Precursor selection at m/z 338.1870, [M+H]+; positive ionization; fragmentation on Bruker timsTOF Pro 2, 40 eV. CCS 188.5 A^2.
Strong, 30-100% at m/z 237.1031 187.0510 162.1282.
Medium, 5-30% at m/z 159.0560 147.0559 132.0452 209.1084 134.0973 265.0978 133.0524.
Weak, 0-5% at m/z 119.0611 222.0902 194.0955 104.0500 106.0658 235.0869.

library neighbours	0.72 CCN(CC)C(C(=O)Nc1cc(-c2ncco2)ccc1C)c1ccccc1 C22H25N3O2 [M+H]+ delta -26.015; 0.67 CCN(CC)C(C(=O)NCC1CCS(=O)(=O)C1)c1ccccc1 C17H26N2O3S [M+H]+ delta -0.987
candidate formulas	C11H25FN7O2P (+1.7 ppm), C20H23N3O2 (+2.1 ppm), C10H21F2N9O2 (+3.3 ppm), C13H28N3O5P (+9.1 ppm); 30 CHNOPSFCl formulas within 10 ppm
formula	C20H23N3O2
smiles	CCN(CC)C(C(=O)Nc1ccc2c(c1)CC(=O)N2)c1ccccc1
